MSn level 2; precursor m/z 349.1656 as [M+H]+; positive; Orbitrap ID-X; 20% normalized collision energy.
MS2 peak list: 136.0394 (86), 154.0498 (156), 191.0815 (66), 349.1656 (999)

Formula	C20H20N4O2
Smiles	Cn1cccc(C(=O)N2CC(n3c(C4CC4)nc4ccccc43)C2)c1=O
